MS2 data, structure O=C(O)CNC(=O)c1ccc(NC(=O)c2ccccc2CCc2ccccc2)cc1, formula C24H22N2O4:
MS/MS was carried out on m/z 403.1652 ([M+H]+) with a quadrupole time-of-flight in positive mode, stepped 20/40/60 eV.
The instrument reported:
Abundant (over 30%)	103.055 [C8H7+] 131.050 [C9H7O+] 209.097 [C15H13O+] 328.134 [C22H18NO2+]
Less abundant (5 to 30%)	91.055 [C7H7+] 191.086 [C15H11+] 194.073 [C14H10O+] 403.166 [C24H23N2O4+]
Low abundance (up to 5%)	77.039 [C6H5+] 105.070 [C8H9+] 121.029 146.024 [C8H4NO2+] 165.070 166.078 179.086 [C14H11+] 181.102 [C14H13+]
